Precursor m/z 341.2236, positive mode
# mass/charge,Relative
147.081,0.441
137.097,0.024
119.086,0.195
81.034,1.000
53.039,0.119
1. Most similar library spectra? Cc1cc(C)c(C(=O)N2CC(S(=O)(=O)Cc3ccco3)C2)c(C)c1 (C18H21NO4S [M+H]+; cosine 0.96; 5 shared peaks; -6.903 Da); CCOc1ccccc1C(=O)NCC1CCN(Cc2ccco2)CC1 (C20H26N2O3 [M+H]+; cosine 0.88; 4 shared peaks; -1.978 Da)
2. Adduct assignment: [M+H]+
3. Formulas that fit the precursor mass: C14H28N8S (+1.6 ppm), C21H28N2O2 (+3.7 ppm), C16H34FO4P (-4.6 ppm); 14 CHNOPSFCl formulas within 5 ppm
4. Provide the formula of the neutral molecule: C21H28N2O2
5. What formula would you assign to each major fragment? 147.081 C10H11O+; 119.086 C9H11+; 81.034 C5H5O+; 53.039 C4H5+
6. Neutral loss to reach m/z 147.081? C11H18N2O
7. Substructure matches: amide, tertiary amine, benzene ring, piperidine, furan
8. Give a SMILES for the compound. Cc1cc(C)c(C(=O)NCC2CCN(Cc3ccco3)CC2)c(C)c1
9. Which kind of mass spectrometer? Orbitrap ID-X
10. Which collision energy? NCE 60%
